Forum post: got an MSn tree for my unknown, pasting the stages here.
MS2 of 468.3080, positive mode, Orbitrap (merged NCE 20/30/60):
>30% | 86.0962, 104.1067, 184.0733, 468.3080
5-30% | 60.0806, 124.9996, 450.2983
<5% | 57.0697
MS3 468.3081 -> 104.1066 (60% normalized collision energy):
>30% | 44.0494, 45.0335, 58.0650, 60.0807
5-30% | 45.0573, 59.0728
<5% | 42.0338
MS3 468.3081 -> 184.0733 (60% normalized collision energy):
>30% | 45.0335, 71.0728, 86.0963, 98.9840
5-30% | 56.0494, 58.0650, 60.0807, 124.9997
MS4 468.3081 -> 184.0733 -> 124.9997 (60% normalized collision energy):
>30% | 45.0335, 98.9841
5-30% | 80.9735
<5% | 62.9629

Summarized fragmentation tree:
C22H47NO7P+ -(C17H33O6P)-> C5H14NO+
C22H47NO7P+ -(C17H32O3)-> C5H15NO4P+ -(C3H9N)-> C2H6O4P+
Which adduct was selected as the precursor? [M]+
What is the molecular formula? C22H47NO7P+
NP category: Fatty acids / Glycerophospholipids
Molecular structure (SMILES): CCCCCCCCCCCCCC(=O)OCC(O)COP(=O)(O)OCC[N+](C)(C)C
Identify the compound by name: 1-Myristoyl-sn-glycero-3-phosphocholine
Reported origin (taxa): Homo sapiens
